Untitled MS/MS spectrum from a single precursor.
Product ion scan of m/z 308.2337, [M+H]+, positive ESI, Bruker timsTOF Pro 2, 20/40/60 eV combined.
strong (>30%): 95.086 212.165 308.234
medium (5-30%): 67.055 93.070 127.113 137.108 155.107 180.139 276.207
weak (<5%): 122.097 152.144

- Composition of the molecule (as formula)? C17H29N3O2
- Please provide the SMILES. COCCC1(C(=O)NC(C)Cn2nc(C)cc2C)CCCC1
